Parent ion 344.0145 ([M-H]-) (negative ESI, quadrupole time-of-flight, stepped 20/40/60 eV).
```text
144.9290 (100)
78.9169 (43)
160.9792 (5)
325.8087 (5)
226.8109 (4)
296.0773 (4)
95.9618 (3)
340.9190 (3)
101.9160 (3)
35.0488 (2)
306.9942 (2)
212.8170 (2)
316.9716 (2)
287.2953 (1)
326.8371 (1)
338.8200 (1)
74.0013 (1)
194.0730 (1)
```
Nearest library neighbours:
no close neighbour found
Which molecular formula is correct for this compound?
C13H16BrNO5
Note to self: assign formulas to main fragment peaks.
144.9290 C4H2BrO-, 78.9169 Br-
Which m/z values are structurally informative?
78.9169 = bromide
Which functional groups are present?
carboxylic acid; amide; furan; aryl bromide
Proposed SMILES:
O=C(O)CCN(CC1CCCO1)C(=O)c1occc1Br
What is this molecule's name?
3-[1-(3-bromofuran-2-yl)-N-[(oxolan-2-yl)methyl]formamido]propanoic acid
